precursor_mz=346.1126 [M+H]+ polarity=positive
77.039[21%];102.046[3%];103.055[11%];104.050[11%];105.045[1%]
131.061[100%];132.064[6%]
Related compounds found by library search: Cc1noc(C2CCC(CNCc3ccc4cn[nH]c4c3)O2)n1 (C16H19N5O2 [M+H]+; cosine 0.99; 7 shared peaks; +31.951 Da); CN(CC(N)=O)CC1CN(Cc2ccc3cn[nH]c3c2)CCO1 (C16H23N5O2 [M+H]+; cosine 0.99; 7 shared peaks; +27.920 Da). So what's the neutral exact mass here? 345.1044. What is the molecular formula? C18H17ClFN3O. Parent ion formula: C18H18ClFN3O+. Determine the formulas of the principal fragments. 131.061 C8H7N2+, 103.055 C8H7+, 77.039 C6H5+. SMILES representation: Fc1ccc(C2CN(Cc3ccc4cn[nH]c4c3)CCO2)c(Cl)c1. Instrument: Bruker timsTOF Pro 2. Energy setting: 60 eV. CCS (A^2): 182.2.
